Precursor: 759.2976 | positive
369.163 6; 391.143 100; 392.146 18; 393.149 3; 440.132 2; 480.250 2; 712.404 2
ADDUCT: [2M+Na]+
FORMULA: C21H21FN2O3
PRECURSOR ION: C42H42F2N4NaO6+
FRAGMENTS: 391.143 C21H21FN2NaO3+
INSTRUMENT: Bruker timsTOF Pro 2
COLLISION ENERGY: 20 eV
CCS: 278.6
